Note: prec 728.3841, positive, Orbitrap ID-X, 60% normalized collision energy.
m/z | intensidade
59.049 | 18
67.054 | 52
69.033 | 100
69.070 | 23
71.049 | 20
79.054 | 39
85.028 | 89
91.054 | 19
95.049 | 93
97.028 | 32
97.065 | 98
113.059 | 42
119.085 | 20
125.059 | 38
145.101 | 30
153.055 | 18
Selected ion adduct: [M+NH4]+. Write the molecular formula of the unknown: C36H54O14. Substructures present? lactone, aldehyde, alcohol, methoxy, glycoside, steroid-type tetracycle. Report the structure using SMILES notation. COC1CC(OC2CCC3(C=O)C4CCC5(C)C(C6=CC(=O)OC6)CCC5(O)C4CCC3(O)C2)OC(C)C1OC1OC(CO)C(O)C(O)C1O. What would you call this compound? Strophanthin K.
